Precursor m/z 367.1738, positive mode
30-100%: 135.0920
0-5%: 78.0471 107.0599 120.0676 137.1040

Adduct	[M+Na]+
Neutral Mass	344.1848
Candidate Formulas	C18H24N4O3 (-0.8 ppm), C10H28N6O5S (+1.1 ppm), C14H30ClFN2O4 (-9.4 ppm); 44 CHNOPSFCl formulas within 10 ppm
Formula	C18H24N4O3
Fragments	135.0920 C8H11N2+
Smiles	Cc1nc(C(=O)NCC2CC3CCC(C2)N3C(=O)C2CC2)cc(=O)[nH]1
Instrument	Bruker timsTOF Pro 2
Collision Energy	40 eV
Ccs	191.3
